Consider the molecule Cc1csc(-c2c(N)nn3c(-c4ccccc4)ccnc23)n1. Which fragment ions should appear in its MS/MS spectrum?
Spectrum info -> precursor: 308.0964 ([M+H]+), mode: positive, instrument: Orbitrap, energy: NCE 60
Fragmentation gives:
mass_to_charge=100.0214 rel=100 annotation=C4H6NS+
mass_to_charge=182.0713 rel=100
mass_to_charge=157.0759 rel=42
mass_to_charge=267.0825 rel=29
mass_to_charge=73.0105 rel=22
mass_to_charge=308.0963 rel=21 annotation=C16H14N5S+
mass_to_charge=281.0856 rel=21
mass_to_charge=236.0930 rel=13
